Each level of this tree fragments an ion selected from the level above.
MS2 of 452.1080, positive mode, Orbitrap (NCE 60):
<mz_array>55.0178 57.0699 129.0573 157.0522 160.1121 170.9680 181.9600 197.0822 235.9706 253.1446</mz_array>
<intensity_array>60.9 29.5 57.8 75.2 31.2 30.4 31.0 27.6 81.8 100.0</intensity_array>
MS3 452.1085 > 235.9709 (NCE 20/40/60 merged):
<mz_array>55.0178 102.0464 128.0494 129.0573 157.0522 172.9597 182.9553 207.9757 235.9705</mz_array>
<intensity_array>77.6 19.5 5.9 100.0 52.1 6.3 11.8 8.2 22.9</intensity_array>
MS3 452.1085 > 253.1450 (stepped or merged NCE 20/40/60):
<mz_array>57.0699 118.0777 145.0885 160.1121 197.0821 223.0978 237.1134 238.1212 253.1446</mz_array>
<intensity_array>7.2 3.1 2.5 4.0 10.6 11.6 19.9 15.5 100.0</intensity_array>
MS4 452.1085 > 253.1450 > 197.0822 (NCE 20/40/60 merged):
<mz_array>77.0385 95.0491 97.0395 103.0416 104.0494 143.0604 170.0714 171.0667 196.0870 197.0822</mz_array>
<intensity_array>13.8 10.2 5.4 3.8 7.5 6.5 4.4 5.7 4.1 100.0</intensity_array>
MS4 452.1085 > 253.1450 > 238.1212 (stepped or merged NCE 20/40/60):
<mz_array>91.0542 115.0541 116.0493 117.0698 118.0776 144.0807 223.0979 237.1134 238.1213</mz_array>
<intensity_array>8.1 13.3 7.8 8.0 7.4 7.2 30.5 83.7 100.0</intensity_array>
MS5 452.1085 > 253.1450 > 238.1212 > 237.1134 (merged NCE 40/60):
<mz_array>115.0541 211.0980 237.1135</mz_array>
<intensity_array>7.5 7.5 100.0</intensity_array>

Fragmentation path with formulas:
C22H23BrN5O+ -(C7H6BrNO)-> C15H17N4+ -(C4H8)-> C11H9N4+
C22H23BrN5O+ -(C7H6BrNO)-> C15H17N4+ -(CH3)-> C14H14N4+ -(H)-> C14H13N4+
{"adduct": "[M+H]+", "formula": "C22H22BrN5O", "smiles": "CC(C)(C)c1ccc(-c2nc3nc(CNc4ccc(Br)cc4)cc(=O)n3[nH]2)cc1", "name": "5-{[(4-BROMOPHENYL)AMINO]METHYL}-2-(4-TERT-BUTYLPHENYL)-4H,7H-[1,2,4]TRIAZOLO[1,5-A]PYRIMIDIN-7-ONE"}
